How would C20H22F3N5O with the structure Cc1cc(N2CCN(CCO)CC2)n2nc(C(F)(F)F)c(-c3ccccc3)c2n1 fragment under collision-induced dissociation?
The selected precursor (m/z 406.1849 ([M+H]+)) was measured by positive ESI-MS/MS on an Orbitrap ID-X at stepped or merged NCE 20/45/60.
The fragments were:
+++ (over 30%) at m/z 319.1163	406.1846.
++ (5 to 30%) at m/z 224.1184	259.0978	70.0650	88.0755	272.0997.
+ (up to 5%) at m/z 223.1105	115.0864	92.0493	212.0620	249.1136.
